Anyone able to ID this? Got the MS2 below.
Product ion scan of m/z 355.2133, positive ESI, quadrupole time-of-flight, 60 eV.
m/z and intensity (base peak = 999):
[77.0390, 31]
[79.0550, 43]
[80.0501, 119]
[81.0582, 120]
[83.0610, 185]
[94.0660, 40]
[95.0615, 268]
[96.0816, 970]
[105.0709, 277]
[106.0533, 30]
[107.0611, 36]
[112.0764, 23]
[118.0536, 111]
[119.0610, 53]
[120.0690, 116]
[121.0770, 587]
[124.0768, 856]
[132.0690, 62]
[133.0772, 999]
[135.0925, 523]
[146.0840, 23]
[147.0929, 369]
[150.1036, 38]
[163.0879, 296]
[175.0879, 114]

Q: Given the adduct [M+H]+, what is the neutral mass? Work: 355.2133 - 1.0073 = 354.2060 Da.
10 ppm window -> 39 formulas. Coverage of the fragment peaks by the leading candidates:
C20H26N4O2 +1.3 ppm, 100%
C17H27FN4O3 -2.0 ppm, 100%
C13H23FN10O +5.6 ppm, 100%
C17H30N4O2S -8.3 ppm, 100%
Equal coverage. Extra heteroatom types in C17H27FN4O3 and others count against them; C20H26N4O2 stands (+1.3 ppm, RDBE 10).
MS2 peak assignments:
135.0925 C8H11N2+, loss of C12H16N2O2
133.0772 C8H9N2+, loss of C12H18N2O2
124.0768 C7H10NO+, loss of C13H17N3O
121.0770 C7H9N2+, loss of C13H18N2O2
96.0816 C6H10N+, loss of C14H17N3O2
Candidate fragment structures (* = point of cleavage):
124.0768 *CC1CCC(=O)N(C)C1*
Identified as c1ccc(CC(=O)NCC2CCC(=O)N(C)C2c2nccn2C)c(C)c1 (molecular formula C20H26N4O2).
